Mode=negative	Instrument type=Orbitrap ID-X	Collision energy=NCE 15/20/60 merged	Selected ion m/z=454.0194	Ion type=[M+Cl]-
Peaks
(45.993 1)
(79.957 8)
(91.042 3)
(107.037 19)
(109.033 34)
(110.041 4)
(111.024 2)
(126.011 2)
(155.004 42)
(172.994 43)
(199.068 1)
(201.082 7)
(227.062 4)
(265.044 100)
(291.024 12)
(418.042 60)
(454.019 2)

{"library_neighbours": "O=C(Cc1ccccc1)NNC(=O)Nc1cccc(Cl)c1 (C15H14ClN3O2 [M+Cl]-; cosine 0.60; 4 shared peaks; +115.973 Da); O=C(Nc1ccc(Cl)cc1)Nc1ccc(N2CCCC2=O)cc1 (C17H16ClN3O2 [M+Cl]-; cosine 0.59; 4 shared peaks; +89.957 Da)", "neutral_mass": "419.0507", "formula": "C19H15ClFN3O3S", "fragments": "418.042 C19H14ClFN3O3S-, 110.041 C6H5FN-, 79.957 O3S-", "neutral_losses": "ClH (hydrogen chloride) to 418.042", "groups": "aniline nitrogen; sulfonamide; urea; benzene ring; aryl fluoride; aryl chloride", "smiles": "c1cc(F)ccc1NS(=O)(=O)c1ccc(NC(=O)Nc2ccc(Cl)cc2)cc1", "name": "4-{[(4-chloroanilino)carbonyl]amino}-N-(4-fluorophenyl)benzenesulfonamide"}
